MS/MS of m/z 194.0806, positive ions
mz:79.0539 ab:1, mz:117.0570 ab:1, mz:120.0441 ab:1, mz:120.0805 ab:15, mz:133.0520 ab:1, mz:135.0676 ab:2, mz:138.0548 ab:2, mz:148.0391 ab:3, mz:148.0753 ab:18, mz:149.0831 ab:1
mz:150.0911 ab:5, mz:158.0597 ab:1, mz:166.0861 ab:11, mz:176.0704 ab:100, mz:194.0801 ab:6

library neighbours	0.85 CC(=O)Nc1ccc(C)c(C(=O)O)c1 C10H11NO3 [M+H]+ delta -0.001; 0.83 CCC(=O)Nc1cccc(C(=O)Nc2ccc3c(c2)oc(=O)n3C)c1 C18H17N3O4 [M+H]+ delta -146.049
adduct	[M+H]+
neutral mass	193.0739
candidate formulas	C5H12ClN5O (+1.5 ppm), C8H13F2NS (-1.8 ppm), C10H11NO3 (-3.0 ppm)
formula	C10H11NO3
fragments	176.0704 C10H10NO2+; 166.0861 C9H12NO2+; 150.0911 C9H12NO+; 148.0753 C9H10NO+; 120.0805 C8H10N+
neutral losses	H2O (water) to 176.0704; CO (carbon monoxide) to 166.0861; CO2 (carbon dioxide) to 150.0911; CH2O2 (formic acid (or H2O + CO)) to 148.0753
smiles	CN1CCOc2c(C(=O)O)cccc21
instrument	Orbitrap ID-X
collision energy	NCE 30
